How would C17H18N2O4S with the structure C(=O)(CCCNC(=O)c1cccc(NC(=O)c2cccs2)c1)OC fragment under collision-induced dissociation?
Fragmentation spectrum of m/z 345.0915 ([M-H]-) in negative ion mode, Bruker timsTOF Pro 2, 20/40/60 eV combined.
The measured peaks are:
82.030:24[C4H4NO-] 82.997:340[C4H3S-] 84.046:40[C4H6NO-] 118.030:125[C7H4NO-] 185.071:56[C11H9N2O-] 201.067:153[C11H9N2O2-] 229.062:999[C12H9N2O3-] 261.088:187[C13H13N2O4-] 313.066:59[C16H13N2O3S-] 345.092:619[C17H17N2O4S-]
CCS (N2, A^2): 185.2
